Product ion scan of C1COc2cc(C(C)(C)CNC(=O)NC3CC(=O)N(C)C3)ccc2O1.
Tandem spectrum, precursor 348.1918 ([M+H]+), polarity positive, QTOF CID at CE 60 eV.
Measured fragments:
large (> 30 %): 98.0610 [C5H8NO+], 149.0604 [C9H9O2+] | medium (5–30 %): 77.0396 [C6H5+], 91.0551 [C7H7+], 115.0876 [C5H11N2O+], 121.0659 [C8H9O+], 123.0448 [C7H7O2+], 136.0526, 137.0605 [C8H9O2+], 163.0760 [C10H11O2+] | small (≤ 5 %): 93.0715 [C7H9+], 103.0558 [C8H7+], 105.0343 [C7H5O+], 131.0497 [C9H7O+], 176.0841, 191.1085 [C12H15O2+]
Collision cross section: 175.6
